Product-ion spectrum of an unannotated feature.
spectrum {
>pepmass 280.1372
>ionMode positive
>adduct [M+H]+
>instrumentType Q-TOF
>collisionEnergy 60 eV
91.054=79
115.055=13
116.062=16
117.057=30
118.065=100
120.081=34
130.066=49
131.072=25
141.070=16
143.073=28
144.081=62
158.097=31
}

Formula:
C15H21NO2S
Putative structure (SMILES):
CS(=O)(=O)Cc1ccccc1NCC1CC2CC2C1
